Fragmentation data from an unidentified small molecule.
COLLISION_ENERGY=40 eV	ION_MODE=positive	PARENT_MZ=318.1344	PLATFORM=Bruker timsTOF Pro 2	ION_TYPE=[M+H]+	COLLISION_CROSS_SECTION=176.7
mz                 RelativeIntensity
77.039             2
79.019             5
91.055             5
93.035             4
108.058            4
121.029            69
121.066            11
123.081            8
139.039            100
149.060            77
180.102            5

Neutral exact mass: 317.1263. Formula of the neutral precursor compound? C17H19NO5. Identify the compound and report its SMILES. C(=O)(O)c1cc(CN(C)C(=O)c2ccc(OC)cc2C)oc1C. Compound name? 5-{[1-(4-methoxy-2-methylphenyl)-N-methylformamido]methyl}-2-methylfuran-3-carboxylic acid.
